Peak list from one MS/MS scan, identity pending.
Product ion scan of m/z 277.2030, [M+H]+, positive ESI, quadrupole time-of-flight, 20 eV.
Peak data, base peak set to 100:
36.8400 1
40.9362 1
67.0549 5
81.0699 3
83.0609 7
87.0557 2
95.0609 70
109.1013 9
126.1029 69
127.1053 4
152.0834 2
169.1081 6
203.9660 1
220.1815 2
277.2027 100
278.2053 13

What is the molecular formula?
C15H24N4O
Please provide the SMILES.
CN(Cc1ccn(C)n1)C(=O)NC(C1CCC1)C1CC1
